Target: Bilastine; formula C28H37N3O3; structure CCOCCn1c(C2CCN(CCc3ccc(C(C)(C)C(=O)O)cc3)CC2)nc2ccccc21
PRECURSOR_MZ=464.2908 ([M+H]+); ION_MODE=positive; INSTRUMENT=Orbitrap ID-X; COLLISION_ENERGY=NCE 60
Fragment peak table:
m/z 45.033 ... 8 "C2H5O+"; 82.065 ... 4 "C5H8N+"; 96.081 ... 20 "C6H10N+"; 105.070 ... 9 "C8H9+"; 117.070 ... 3 "C9H9+"; 119.086 ... 3 "C9H11+"; 121.065 ... 7 "C8H9O+"; 133.076 ... 14 "C8H9N2+"; 145.101 ... 36 "C11H13+"; 185.108 ... 19 "C12H13N2+"; 191.107 ... 31 "C12H15O2+"; 217.134 ... 4 "C13H17N2O+"; 257.166 ... 24 "C16H21N2O+"; 272.165 ... 100 "C17H22NO2+"; 274.192 ... 3 "C16H24N3O+"; 286.192 ... 3 "C17H24N3O+"
